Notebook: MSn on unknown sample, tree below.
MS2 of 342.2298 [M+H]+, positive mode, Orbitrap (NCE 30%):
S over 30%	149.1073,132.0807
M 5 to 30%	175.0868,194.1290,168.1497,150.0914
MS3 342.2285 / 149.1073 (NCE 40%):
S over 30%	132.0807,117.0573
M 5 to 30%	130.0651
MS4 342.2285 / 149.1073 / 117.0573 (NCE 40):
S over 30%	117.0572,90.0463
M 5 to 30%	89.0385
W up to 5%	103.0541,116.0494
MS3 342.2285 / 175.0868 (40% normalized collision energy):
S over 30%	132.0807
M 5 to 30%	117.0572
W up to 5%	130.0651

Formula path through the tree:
C19H28N5O+, minus C10H15N3O gives C9H13N2+, minus CH6N gives C8H7N+
C19H28N5O+, minus C9H17N3 gives C10H11N2O+
- Which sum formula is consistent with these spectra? C19H27N5O
- Any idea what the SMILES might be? CCc1c(NC(=O)NC2CCCc3cccnc32)cnn1CC(C)C
